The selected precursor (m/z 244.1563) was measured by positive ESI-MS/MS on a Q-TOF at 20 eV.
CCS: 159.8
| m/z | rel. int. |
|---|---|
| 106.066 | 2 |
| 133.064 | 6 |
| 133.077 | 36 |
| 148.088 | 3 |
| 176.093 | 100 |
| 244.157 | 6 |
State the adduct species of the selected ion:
[M+H]+
Proposed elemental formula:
C13H17N5
Identify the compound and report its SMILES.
Cc1ccc(-n2nnnc2NC2CCCC2)cc1
